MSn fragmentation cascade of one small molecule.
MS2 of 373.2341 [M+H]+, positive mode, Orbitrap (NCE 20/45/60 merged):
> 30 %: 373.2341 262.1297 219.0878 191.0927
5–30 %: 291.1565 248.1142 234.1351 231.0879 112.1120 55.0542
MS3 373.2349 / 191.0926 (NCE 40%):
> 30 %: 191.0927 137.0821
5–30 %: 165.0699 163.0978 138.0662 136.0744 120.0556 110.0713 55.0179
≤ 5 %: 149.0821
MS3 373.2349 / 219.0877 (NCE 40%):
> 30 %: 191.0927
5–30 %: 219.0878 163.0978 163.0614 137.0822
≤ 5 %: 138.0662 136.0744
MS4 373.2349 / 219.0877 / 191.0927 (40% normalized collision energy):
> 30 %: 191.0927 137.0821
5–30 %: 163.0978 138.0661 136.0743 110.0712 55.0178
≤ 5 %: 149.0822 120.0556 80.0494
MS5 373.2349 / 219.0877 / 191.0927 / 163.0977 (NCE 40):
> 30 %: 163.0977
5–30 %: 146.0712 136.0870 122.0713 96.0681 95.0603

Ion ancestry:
C19H29N6O2+, minus C10H18N2O gives C9H11N4O+
C19H29N6O2+, minus C9H18N2 gives C10H11N4O2+, minus CO gives C9H11N4O+, minus CO gives C8H11N4+
Chemical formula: C19H28N6O2. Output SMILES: O=C(Nc1cnc(N2CCNCC2)nc1)C1CC(=O)N(C2CCCCC2)C1. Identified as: 1-cyclohexyl-5-oxo-N-[2-(piperazin-1-yl)pyrimidin-5-yl]pyrrolidine-3-carboxamide.
